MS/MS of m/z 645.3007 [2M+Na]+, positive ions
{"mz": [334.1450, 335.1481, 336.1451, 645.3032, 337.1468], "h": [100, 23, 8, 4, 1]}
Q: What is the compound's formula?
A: C16H25NO3S
Q: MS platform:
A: Bruker timsTOF Pro 2
Q: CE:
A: 20 eV
Q: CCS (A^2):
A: 254.2
